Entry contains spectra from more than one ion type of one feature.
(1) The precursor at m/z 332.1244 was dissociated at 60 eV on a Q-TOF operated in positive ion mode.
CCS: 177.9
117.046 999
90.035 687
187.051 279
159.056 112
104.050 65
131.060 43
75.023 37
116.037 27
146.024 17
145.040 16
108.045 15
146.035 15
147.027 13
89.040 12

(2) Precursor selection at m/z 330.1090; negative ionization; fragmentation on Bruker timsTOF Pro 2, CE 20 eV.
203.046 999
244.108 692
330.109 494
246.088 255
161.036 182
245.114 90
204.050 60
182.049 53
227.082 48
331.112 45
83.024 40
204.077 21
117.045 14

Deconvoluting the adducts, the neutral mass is 331.1171 from 332.1244 as [M+H]+, 331.1163 from 330.1090 as [M-H]-.
formula	C16H17N3O5
fragments	from the [M+H]+ precursor, 187.051 C10H7N2O2+; 159.056 C9H7N2O+; 117.046 C7H5N2+; 104.050 C7H6N+; 90.035 C6H4N+
smiles	Cc1nc(-c2cccc(C(=O)N3CCOC(CC(=O)O)C3)c2)no1
